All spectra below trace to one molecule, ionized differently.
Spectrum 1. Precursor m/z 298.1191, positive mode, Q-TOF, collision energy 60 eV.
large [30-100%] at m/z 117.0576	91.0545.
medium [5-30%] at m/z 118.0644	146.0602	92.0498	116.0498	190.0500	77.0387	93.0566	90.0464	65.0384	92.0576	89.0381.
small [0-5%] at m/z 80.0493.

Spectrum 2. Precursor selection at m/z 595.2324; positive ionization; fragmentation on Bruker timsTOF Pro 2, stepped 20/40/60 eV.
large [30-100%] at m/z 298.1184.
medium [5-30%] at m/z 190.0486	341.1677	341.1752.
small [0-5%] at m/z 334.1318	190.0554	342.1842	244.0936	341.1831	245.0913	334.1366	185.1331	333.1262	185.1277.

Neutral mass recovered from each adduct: 297.1118 from 298.1191 as [M+H]+, 297.1126 from 595.2324 as [2M+H]+.
FORMULA	C16H15N3O3
FRAGMENTS	from the [M+H]+ precursor, 190.0500 C10H8NO3+, 146.0602 C9H8NO+, 117.0576 C8H7N+, 116.0498 C8H6N+, 92.0498 C6H6N+
SMILES	O=C(NCc1cccnc1)c1ccc(N2CCOC2=O)cc1
